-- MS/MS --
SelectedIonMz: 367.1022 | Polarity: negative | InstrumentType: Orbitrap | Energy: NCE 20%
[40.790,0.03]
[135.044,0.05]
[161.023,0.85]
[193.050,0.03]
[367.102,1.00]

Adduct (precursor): [M-H]-. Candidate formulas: C17H20O9 (-3.4 ppm), C13H16F4N4O4 (-3.5 ppm), C11H18F2N6O4S (+4.5 ppm); 66 CHNOPSFCl formulas within 5 ppm. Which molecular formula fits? C17H20O9. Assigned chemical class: Organic oxygen compounds > Organooxygen compounds > Alcohols and polyols. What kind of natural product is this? Shikimates and Phenylpropanoids; Phenylpropanoids (C6-C3). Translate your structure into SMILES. COC(=O)C1(O)CC(O)C(O)C(OC(=O)C=Cc2ccc(O)c(O)c2)C1.
